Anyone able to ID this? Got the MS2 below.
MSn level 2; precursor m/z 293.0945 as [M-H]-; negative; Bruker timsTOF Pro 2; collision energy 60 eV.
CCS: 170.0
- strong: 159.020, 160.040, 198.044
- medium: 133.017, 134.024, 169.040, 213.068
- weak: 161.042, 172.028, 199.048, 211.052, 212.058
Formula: C14H15FN2O4
Smiles: O=C(NC1(CF)CCOCC1)c1ccc2oc(=O)[nH]c2c1
